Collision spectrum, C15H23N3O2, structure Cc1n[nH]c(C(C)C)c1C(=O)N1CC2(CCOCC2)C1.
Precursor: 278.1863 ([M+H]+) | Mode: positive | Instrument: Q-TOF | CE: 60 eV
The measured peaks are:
Major [over 30%]:
83.061 / 95.061 / 109.040 / 123.056 / 123.092 / 135.056 / 136.063 / 151.087
Moderate [5 to 30%]:
77.039 / 79.054 / 94.065 / 107.061 / 108.069 / 109.077 / 133.077 / 149.071
Ion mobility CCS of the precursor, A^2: 169.9
